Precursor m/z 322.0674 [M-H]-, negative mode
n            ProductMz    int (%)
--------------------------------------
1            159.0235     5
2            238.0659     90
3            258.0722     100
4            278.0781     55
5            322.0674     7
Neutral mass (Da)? 323.0751. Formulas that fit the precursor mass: C11H15F2N3O4S (-1.4 ppm), C13H16ClF2NO4 (+3.4 ppm), C25H9N (+3.6 ppm); 74 CHNOPSFCl formulas within 10 ppm. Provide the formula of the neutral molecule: C11H15F2N3O4S. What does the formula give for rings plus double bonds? 5. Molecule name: 1-[(1,3-dimethyl-1H-pyrazol-4-yl)sulfonyl]-4,4-difluoropiperidine-3-carboxylic acid. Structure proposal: Cc1nn(C)cc1S(=O)(=O)N1CCC(F)(F)C(C(=O)O)C1. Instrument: Bruker timsTOF Pro 2. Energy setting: 20 eV. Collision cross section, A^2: 170.4.
